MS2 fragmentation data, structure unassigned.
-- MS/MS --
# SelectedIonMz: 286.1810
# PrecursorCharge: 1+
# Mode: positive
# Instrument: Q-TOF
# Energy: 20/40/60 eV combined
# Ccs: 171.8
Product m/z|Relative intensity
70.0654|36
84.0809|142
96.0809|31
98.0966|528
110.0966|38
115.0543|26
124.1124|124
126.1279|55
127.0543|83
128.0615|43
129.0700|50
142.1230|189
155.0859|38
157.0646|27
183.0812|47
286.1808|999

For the [M+H]+ case the neutral comes to 286.1810 - 1.0073 = 285.1737 Da.
We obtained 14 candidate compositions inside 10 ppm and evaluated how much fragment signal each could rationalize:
C18H23NO2 +3.0 ppm, 97%
C8H21F2N7O2 +4.4 ppm, 85%
C11H20FN7O +8.4 ppm, 84%
Formula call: C18H23NO2 | +3.0 ppm | RDBE 8
Peak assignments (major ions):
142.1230 C8H16NO+, loss of C10H8O
127.0543 C10H7+, loss of C8H17NO2
124.1124 C8H14N+, loss of C10H10O2
98.0966 C6H12N+, loss of C12H12O2
84.0809 C5H10N+, loss of C13H14O2; tetrahydropyridinium (piperidine type)
Structural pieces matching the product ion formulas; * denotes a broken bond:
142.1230 *CC(O)CN1CCCCC1
127.0543 *c1ccc2ccccc2c1
124.1124 *CC(*)CN1CCCCC1
98.0966 *CN1CCCCC1
This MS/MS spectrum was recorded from OC(COc1ccc2ccccc2c1)CN1CCCCC1, which has the formula C18H23NO2.
Isomers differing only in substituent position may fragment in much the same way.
